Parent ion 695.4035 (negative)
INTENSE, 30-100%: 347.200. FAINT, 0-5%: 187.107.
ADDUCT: [2M-H]-
FORMULA: C19H28N2O4
FRAGMENTS: 347.200 C19H27N2O4-
SMILES: Cc1cc(C)c(CC(=O)N2CCOC(CN(C)CC(=O)O)C2)c(C)c1
INSTRUMENT: Bruker timsTOF Pro 2
COLLISION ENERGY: 20 eV
CCS: 259.9
